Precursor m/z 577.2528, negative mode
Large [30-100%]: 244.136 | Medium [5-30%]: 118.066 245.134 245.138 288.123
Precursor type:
[2M-H]-
Computed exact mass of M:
289.1314
Deduce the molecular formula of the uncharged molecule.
C16H19NO4
Candidate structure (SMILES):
O=C(O)C1CN(C(=O)CCC2CCCO2)c2ccccc21
Which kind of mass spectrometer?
Bruker timsTOF Pro 2
Collision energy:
20/40/60 eV combined
Collision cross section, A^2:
233.3
